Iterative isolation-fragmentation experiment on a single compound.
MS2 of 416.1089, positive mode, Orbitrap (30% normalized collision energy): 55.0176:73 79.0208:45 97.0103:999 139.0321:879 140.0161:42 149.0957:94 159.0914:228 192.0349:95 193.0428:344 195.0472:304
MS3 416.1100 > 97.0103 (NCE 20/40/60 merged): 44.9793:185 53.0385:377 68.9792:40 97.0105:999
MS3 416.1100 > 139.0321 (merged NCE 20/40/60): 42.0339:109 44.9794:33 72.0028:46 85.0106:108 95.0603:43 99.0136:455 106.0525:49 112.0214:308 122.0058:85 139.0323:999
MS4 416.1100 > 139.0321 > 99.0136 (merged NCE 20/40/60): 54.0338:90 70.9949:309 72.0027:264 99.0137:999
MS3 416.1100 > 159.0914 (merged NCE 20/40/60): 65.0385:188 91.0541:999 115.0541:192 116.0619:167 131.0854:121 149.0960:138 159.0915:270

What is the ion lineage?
C20H22N3O3S2+ -(C15H17N3O3S)-> C5H5S+
C20H22N3O3S2+ -(C14H15NO3S)-> C6H7N2S+ -(C2H2N)-> C4H5NS+
{"adduct": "[M+H]+", "formula": "C20H21N3O3S2", "smiles": "O=S(=O)(c1ccc2c(c1)CCCC2)N1CC(c2nc(Cc3cccs3)no2)C1"}
